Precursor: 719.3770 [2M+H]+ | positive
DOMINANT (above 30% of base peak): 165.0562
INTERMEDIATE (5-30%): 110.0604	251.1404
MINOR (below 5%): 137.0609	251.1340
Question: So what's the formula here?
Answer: C19H25N3O4
Question: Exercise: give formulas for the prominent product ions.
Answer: 251.1404 C13H19N2O3+; 165.0562 C9H9O3+; 110.0604 C6H8NO+
Question: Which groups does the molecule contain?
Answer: amide, methoxy, tertiary amine, benzene ring, piperazine
Question: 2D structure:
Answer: COc1ccc(C(=O)N2CCN(Cc3c(C)noc3C)CC2)cc1OC
Question: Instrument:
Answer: Bruker timsTOF Pro 2
Question: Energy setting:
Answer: 60 eV
Question: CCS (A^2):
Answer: 279.4
